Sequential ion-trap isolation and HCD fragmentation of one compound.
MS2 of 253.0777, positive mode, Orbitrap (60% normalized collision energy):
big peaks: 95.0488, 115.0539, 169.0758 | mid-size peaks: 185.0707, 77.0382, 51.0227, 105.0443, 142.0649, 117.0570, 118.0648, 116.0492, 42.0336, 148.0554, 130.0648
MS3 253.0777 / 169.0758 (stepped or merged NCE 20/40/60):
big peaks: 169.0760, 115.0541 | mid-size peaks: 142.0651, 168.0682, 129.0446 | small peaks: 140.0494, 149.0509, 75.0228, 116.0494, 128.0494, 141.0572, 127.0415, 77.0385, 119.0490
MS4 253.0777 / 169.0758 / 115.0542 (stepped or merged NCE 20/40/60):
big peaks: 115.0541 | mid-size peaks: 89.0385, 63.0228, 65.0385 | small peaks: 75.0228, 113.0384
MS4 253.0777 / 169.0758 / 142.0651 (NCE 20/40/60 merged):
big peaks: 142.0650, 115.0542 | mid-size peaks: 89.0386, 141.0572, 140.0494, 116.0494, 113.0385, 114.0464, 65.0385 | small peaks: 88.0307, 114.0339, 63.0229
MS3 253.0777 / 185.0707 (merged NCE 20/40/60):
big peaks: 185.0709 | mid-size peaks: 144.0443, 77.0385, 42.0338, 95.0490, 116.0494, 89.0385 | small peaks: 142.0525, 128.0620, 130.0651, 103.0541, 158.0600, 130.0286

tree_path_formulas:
C12H11F2N2O2+, minus CH2F2O2 gives C11H9N2+, minus C2H2N2 gives C9H7+
C12H11F2N2O2+, minus CH2F2O2 gives C11H9N2+, minus CHN gives C10H8N+
C12H11F2N2O2+, minus CH2F2O gives C11H9N2O+
ADDUCT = [M+H]+
FORMULA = C12H10F2N2O2
SMILES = Cc1nn(-c2ccccc2)c(C(F)F)c1C(=O)O
